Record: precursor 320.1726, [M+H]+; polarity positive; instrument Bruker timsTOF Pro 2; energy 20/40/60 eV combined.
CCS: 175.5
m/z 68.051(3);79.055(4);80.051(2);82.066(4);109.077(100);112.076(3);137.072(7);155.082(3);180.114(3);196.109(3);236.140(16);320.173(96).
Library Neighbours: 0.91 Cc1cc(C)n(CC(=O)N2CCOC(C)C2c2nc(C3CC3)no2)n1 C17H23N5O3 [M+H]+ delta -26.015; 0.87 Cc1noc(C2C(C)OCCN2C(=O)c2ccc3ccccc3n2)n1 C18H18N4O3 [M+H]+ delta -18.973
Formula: C15H21N5O3
Rdbe: 8
Smiles: Cc1cc(C)n(CC(=O)N2CCOC(C)C2c2nc(C)no2)n1
